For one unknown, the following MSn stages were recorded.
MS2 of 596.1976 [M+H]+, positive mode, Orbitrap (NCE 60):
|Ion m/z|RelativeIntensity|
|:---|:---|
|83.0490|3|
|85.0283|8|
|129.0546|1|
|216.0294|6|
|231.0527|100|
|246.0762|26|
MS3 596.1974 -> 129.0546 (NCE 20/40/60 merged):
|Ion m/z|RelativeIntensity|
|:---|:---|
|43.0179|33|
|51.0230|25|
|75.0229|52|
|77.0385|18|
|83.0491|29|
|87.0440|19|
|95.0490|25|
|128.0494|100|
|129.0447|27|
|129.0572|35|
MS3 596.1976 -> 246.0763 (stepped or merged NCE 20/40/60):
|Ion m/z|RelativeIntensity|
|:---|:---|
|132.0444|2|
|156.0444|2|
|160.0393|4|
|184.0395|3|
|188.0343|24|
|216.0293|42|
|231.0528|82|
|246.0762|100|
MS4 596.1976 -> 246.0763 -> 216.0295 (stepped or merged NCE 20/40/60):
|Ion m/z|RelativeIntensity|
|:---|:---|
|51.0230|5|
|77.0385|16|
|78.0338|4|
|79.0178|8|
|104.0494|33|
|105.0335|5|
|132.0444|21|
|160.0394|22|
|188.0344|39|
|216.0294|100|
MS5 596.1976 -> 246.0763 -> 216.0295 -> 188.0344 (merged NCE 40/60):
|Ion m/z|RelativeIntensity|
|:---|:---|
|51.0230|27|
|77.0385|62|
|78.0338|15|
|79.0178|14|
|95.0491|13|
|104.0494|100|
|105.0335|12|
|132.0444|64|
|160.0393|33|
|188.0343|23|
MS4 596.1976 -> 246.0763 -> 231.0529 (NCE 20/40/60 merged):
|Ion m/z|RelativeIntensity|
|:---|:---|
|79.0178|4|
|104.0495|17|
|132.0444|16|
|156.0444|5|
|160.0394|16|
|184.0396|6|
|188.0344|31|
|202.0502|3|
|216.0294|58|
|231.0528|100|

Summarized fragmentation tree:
C27H34NO14+ -(C21H25NO11)-> C6H9O3+
C27H34NO14+ -(C14H22O10)-> C13H12NO4+ -(C2H6)-> C11H6NO4+ -(CO)-> C10H6NO3+
C27H34NO14+ -(C14H22O10)-> C13H12NO4+ -(CH3)-> C12H9NO4+
1. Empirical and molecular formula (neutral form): C27H33NO14
2. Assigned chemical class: Organic oxygen compounds > Organooxygen compounds > Carbohydrates and carbohydrate conjugates
3. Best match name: Haplosidine
4. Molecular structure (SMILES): COc1c2ccoc2nc2c(OC)c(OC3OC(C)C(O)C(OC4OC(CO)C(O)C(O)C4O)C3OC(C)=O)ccc12
5. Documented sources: Haplophyllum acutifolium
